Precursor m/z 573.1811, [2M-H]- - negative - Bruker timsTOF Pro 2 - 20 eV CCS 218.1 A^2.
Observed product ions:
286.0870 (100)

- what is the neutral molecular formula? C11H17N3O4S
